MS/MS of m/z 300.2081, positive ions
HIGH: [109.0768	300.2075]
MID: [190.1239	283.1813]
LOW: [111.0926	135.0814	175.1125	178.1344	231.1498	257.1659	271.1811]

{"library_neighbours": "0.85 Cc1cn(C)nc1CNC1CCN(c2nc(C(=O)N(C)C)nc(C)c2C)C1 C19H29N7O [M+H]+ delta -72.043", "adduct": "[M+H]+", "candidate_formulas": "C8H26FN9S (-2.6 ppm), C17H30ClNO (-2.6 ppm), C18H25N3O (+3.5 ppm), C13H25F4N3 (+7.9 ppm); 11 CHNOPSFCl formulas within 10 ppm", "formula": "C18H25N3O", "precursor_ion": "C18H26N3O+", "fragments": "283.1813 C18H23N2O+, 271.1811 C17H23N2O+, 190.1239 C12H16NO+, 175.1125 C12H15O+, 109.0768 C6H9N2+", "neutral_losses": "H3N (ammonia) to 283.1813", "name": "5-{[2-(4-ethoxyphenyl)pyrrolidin-1-yl]methyl}-1,3-dimethyl-1H-pyrazole", "smiles": "CCOc1ccc(C2CCCN2Cc2cc(C)nn2C)cc1", "instrument": "Bruker timsTOF Pro 2", "collision_energy": "20 eV", "ccs": "177.3"}
